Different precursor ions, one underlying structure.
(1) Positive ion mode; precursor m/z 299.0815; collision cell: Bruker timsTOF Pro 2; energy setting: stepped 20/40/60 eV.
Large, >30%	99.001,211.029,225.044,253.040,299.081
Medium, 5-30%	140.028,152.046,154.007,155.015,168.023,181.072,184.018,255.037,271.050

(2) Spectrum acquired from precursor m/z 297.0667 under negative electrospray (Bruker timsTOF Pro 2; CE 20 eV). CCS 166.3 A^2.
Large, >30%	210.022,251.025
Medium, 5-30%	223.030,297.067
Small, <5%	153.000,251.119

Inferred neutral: 298.0742 from 299.0815 as [M+H]+; 298.0740 from 297.0667 as [M-H]-
Write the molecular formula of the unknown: C11H14N4O4S. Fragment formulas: from the [M+H]+ precursor, 271.050 C9H11N4O4S+; 253.040 C9H9N4O3S+; 225.044 C8H9N4O2S+; 211.029 C7H7N4O2S+; 181.072 C7H9N4O2+. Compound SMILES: CCOC(=O)CSc1nc2c([nH]1)c(=O)n(C)c(=O)n2C.
